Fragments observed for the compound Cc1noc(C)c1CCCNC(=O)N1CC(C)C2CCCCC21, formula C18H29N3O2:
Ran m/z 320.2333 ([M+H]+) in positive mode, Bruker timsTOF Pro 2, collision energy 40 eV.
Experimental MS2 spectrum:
- +++, > 30 %: 81.070 [C6H9+] / 109.065 [C7H9O+] / 123.118 [C9H15+] / 140.144 [C9H18N+] / 166.123 [C10H16NO+] / 181.098 [C9H13N2O2+]
- ++, 5–30 %: 67.054 [C5H7+] / 79.054 [C6H7+] / 96.081 [C6H10N+] / 109.102 [C8H13+] / 139.087 [C7H11N2O+]
Ion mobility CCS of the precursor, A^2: 173.6
